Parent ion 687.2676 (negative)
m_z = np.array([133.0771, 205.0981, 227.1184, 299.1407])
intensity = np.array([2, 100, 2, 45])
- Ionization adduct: [2M-H]-
- State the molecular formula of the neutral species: C18H20N2O5
- Report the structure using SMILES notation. COCC(=O)N1CCc2c(NC(=O)C3(C(=O)O)CC=CC3)cccc21
- Instrument: Bruker timsTOF Pro 2
- Which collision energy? 60 eV
- Collision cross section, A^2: 250.3
